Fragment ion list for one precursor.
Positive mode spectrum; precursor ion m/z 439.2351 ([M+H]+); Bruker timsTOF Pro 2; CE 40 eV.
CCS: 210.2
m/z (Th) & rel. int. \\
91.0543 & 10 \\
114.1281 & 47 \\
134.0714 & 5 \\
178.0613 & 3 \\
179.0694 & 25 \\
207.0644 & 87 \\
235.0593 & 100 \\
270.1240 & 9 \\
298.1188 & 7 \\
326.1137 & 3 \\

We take [M+H]+, so the intact neutral weighs 439.2351 - 1.0073 = 438.2278 Da.
The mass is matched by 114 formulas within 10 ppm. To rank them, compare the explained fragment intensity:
C22H35N2O5P -1.2 ppm, 100%
C23H35ClN2O4 -1.6 ppm, 100%
C24H30N4O4 +2.6 ppm, 100%
Tied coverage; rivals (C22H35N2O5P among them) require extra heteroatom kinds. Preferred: C24H30N4O4, +2.6 ppm, RDBE 12.
Interpreting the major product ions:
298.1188 C16H16N3O3+, loss of C8H15NO
270.1240 C15H16N3O2+, loss of C9H15NO2
134.0714 C7H8N3+, loss of C17H23NO4
114.1281 C7H16N+, loss of C17H15N3O4
91.0543 C7H7+, loss of C17H24N4O4; benzyl/tropylium
Product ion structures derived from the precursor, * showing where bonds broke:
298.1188 *Cn1nc2c(cc1=O)CN(C(=O)OCc1ccccc1)CC2
114.1281 *N1C(C)CCCC1C
91.0543 *Cc1ccccc1
In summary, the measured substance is CC1CCCC(C)N1C(=O)Cn1nc2c(cc1=O)CN(C(=O)OCc1ccccc1)CC2, of composition C24H30N4O4.
